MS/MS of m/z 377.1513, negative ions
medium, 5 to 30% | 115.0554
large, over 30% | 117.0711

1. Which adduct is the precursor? [M-H]-
2. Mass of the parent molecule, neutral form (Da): 378.1580
3. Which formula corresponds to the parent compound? C22H22N2O4
4. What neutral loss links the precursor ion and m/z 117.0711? C13H12N2O4
5. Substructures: carboxylic acid, amide, lactam, benzene ring, pyrrolidine
6. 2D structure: O=C(O)C1CN(C(=O)c2ccc(N3CCCC3=O)cc2)CC1c1ccccc1
7. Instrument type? Bruker timsTOF Pro 2
8. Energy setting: 60 eV
9. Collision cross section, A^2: 206.2
